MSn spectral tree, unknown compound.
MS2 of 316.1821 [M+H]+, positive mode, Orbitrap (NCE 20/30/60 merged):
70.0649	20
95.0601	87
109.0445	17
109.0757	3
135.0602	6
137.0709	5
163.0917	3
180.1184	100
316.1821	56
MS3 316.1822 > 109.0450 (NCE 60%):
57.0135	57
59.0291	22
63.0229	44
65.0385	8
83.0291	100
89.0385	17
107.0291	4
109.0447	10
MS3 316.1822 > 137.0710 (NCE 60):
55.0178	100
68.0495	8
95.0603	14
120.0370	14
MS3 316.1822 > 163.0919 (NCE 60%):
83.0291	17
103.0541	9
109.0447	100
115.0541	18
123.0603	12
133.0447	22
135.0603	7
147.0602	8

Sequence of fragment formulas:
C18H23FN3O+ -(C11H17N3O)-> C7H6F+
C18H23FN3O+ -(C11H14FN)-> C7H9N2O+
C18H23FN3O+ -(C7H11N3O)-> C11H12F+
1. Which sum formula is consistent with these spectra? C18H22FN3O
2. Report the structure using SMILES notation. Cn1cc(CCC(=O)N2CCCC2Cc2cccc(F)c2)cn1
